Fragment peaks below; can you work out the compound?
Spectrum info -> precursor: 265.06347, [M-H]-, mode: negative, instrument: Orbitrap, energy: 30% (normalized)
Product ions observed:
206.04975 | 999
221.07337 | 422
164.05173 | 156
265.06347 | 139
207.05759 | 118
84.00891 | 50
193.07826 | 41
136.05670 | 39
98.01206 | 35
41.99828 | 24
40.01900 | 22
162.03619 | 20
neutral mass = 266.0703
precursor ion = C12H10FN2O4-
fragments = 221.07337 C11H10FN2O2-, 207.05759 C10H8FN2O2-, 206.04975 C10H7FN2O2-, 164.05173 C9H7FNO-, 84.00891 C3H2NO2-
neutral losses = CO2 (carbon dioxide) to 221.07337
diagnostic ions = 41.99828 = cyanate
formula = C12H11FN2O4
rdbe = 8
groups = carboxylic acid; imide; urea; benzene ring; aryl fluoride
smiles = CC1(c2ccc(F)cc2)NC(=O)N(CC(=O)O)C1=O
